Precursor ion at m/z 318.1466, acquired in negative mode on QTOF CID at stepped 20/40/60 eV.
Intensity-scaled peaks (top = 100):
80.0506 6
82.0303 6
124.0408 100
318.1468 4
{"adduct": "[M-H]-", "candidate_formulas": "C9H18F5N7 (-1.6 ppm), C16H21N3O4 (+2.1 ppm), C12H25F3NO3P (+4.6 ppm), C13H25N3O4S (-8.5 ppm); 30 CHNOPSFCl formulas within 10 ppm", "formula": "C16H21N3O4", "groups": "amide, lactam, pyridine, piperidine", "smiles": "C1NC(=O)C2CCCN(C(=O)CCn3c(C)cc(O)cc3=O)C12"}
